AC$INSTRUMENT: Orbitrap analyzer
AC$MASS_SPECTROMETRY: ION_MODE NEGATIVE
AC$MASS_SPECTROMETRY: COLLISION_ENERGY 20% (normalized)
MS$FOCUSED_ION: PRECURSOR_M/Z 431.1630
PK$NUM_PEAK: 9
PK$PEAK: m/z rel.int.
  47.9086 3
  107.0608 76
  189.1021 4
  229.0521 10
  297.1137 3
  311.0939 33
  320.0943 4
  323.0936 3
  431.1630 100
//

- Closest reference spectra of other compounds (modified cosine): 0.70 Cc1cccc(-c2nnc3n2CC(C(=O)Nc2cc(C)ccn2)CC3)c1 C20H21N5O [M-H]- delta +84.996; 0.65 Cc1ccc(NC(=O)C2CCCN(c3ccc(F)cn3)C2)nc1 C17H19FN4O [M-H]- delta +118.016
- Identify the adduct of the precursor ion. [M-H]-
- Which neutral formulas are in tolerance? C23H21FN6O2 (-1.7 ppm), C26H28N2S2 (+2.0 ppm), C17H26ClFN6O4 (+3.4 ppm); 93 CHNOPSFCl formulas within 5 ppm
- Give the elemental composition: C23H21FN6O2
- PRECURSOR_FORMULA: C23H20FN6O2-
- From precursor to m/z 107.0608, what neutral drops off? C17H13FN4O2
- Give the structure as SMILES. Cc1cccc(NC(=O)C2CCCN(c3ncnc4onc(-c5ccc(F)cc5)c34)C2)n1
- Which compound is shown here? 1-[3-(4-fluorophenyl)-[1,2]oxazolo[5,4-d]pyrimidin-4-yl]-N-(6-methylpyridin-2-yl)piperidine-3-carboxamide
